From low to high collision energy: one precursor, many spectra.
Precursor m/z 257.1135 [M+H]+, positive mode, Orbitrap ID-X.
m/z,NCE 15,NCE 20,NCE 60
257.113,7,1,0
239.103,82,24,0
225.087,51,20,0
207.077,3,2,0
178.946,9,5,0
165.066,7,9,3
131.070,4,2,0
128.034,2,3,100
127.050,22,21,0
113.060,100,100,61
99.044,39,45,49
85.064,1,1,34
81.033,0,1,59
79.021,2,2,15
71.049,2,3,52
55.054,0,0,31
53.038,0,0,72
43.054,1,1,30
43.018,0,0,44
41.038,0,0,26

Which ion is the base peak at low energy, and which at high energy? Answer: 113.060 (C6H9O2+) and 128.034 (C5H6NO3+), respectively.
1. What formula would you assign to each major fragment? 239.103 C11H15N2O4+; 225.087 C10H13N2O4+; 128.034 C5H6NO3+; 127.050 C5H7N2O2+; 113.060 C6H9O2+; 99.044 C5H7O2+; 85.064 C5H9O+; 81.033 C5H5O+
2. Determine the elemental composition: C11H16N2O5
3. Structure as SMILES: c1(C)cc(C(=O)NC(C)(COC)CC(=O)O)no1
